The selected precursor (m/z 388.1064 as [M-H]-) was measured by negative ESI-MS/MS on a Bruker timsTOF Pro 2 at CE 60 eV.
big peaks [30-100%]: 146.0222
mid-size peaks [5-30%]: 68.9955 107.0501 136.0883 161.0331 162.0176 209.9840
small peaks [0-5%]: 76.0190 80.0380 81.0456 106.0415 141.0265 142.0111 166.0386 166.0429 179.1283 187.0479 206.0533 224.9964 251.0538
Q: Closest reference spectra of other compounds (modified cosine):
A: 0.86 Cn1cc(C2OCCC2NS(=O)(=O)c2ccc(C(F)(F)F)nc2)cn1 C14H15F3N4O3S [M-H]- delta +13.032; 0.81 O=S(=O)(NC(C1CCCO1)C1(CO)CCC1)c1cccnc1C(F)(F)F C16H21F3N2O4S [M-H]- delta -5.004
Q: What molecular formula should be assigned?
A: C15H18F3N5O2S
Q: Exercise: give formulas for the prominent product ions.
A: 209.9840 C6H3F3NO2S-, 146.0222 C6H3F3N-, 136.0883 C7H10N3-, 80.0380 C4H4N2-, 68.9955 CF3-
Q: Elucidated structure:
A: CCN1CCN(S(=O)(=O)c2ccc(C(F)(F)F)nc2)CC1c1ncc[nH]1
